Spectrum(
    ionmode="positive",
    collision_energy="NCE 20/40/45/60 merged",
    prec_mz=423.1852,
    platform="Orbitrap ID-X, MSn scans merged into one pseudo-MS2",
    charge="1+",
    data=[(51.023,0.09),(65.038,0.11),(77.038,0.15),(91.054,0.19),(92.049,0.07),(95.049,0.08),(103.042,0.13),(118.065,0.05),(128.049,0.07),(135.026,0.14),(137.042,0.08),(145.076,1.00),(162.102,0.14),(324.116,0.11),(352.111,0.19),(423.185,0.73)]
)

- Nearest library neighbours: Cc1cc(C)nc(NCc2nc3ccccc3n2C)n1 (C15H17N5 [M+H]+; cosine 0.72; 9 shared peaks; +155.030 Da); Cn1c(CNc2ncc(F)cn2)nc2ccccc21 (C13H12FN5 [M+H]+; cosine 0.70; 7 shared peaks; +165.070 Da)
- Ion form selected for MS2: [M+H]+
- Which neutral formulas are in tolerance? C12H31FN6O5S2 (-0.5 ppm), C23H26N4O2S (+0.7 ppm), C15H30F3N2O6P (-3.4 ppm), C13H33ClFN6O2PS (-3.9 ppm); 82 CHNOPSFCl formulas within 5 ppm
- What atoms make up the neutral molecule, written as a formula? C23H26N4O2S
- Class-specific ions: 77.038 = phenyl
- 2D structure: C1CCN(C(=O)c2cc3c(s2)CCC(C(=O)NCc2nc4ccccc4n2C)C3)C1
